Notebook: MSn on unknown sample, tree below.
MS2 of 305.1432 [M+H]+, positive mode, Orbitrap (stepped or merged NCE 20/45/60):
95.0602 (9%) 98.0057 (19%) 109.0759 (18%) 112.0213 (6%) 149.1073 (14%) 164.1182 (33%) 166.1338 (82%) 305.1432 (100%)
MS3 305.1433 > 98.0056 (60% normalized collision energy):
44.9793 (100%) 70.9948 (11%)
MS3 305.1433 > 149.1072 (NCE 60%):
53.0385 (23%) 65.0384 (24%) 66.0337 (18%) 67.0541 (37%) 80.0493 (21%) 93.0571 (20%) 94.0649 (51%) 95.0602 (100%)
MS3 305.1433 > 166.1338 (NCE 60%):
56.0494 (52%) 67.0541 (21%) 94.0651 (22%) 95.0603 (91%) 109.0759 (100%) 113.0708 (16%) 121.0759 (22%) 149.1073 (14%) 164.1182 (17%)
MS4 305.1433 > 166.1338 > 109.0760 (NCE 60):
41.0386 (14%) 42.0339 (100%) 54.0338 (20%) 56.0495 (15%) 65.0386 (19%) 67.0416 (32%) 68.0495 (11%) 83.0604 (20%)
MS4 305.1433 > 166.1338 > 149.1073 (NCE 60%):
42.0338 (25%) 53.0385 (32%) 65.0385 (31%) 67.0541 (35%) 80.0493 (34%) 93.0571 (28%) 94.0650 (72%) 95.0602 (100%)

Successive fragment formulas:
C15H21N4OS+ -(C11H17N3O)-> C4H4NS+
C15H21N4OS+ -(C6H8N2OS)-> C9H13N2+
C15H21N4OS+ -(C6H5NOS)-> C9H16N3+ -(C3H7N)-> C6H9N2+
C15H21N4OS+ -(C6H5NOS)-> C9H16N3+ -(H3N)-> C9H13N2+
FORMULA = C15H20N4OS
SMILES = Cc1cc(C2CCN(C(=O)CCc3cncs3)CC2)n[nH]1
